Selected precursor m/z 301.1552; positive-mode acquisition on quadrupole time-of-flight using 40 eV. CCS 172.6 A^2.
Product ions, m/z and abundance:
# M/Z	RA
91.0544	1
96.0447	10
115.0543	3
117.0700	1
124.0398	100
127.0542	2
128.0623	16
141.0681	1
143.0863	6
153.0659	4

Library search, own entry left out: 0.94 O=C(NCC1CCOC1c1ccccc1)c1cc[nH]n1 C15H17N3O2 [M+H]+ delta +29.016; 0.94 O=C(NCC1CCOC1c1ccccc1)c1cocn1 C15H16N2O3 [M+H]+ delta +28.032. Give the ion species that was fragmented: [M+H]+. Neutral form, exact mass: 300.1474. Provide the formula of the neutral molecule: C17H20N2O3. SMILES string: n1c(C(=O)NCC2CCOC2c2ccccc2)coc1CC. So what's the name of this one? 2-ethyl-N-{[(2S,3R)-2-phenyloxolan-3-yl]methyl}-1,3-oxazole-4-carboxamide.
